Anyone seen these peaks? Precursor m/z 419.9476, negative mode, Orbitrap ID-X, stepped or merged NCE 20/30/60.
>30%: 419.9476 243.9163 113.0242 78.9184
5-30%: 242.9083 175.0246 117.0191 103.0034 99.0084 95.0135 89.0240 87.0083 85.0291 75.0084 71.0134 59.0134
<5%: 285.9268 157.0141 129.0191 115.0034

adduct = [M-H]-
formula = C14H13BrClNO7
smiles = O=C(O)C1OC(Oc2c[nH]c3ccc(Br)c(Cl)c23)C(O)C(O)C1O
